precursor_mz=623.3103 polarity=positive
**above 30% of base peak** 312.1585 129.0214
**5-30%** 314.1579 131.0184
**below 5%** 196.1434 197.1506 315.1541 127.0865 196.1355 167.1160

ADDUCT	[2M+H]+
FORMULA	C14H22ClN5O
SMILES	CC(C)N1C(=O)NC2CN(Cc3c(Cl)cnn3C)CCC21
INSTRUMENT	Bruker timsTOF Pro 2
COLLISION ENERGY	20/40/60 eV combined
CCS	231.0
